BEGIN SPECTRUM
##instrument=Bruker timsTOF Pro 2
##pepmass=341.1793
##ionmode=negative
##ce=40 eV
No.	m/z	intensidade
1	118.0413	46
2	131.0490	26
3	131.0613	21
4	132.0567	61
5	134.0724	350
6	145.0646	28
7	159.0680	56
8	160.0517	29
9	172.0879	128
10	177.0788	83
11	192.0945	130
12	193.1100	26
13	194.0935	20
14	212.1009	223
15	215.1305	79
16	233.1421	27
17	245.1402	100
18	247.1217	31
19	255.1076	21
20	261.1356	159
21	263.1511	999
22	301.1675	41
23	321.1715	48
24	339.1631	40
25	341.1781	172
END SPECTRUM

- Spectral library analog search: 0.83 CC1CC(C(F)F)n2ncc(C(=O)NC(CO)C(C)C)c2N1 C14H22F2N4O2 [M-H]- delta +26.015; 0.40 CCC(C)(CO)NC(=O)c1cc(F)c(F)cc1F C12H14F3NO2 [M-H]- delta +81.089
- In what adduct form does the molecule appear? [M-H]-
- What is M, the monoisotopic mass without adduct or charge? 342.1867
- Which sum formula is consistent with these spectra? C16H24F2N4O2
- Deduced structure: CCC(C)(CO)NC(=O)c1cnn2c1NC(C1CC1)CC2C(F)F
